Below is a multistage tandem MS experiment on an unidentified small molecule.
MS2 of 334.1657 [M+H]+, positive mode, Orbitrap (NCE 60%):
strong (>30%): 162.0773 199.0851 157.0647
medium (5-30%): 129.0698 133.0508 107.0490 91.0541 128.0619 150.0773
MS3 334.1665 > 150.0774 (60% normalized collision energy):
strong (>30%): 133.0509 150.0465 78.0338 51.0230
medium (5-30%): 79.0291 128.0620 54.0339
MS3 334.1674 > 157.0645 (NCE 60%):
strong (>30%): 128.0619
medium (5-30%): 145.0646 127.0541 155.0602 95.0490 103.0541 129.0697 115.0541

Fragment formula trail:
C19H20N5O+ -(C13H12O)-> C6H8N5+
C19H20N5O+ -(C8H11N5)-> C11H9O+
Identify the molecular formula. C19H19N5O
Annotation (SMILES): Cn1ncc2c(N3CCCC4(C=Cc5ccccc5O4)C3)ncnc21
